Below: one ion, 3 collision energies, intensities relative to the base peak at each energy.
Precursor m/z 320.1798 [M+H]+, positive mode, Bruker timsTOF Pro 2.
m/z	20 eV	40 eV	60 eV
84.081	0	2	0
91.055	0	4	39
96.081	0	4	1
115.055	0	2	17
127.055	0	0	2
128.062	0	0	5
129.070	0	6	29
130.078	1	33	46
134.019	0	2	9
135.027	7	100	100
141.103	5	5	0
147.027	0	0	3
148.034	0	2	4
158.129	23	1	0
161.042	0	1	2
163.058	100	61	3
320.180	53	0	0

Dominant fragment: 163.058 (C10H11S+) at low energy, 135.027 (C8H7S+) at high energy.
Peak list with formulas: 163.058 C10H11S+, 158.129 C7H16N3O+, 135.027 C8H7S+, 130.078 C10H10+, 129.070 C10H9+, 115.055 C9H7+, 91.055 C7H7+. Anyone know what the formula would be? C17H25N3OS. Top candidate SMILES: NC(=O)CN1CCC(NC2CCCSc3ccccc32)CC1. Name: 2-{4-[(2,3,4,5-tetrahydro-1-benzothiepin-5-yl)amino]piperidin-1-yl}acetamide.
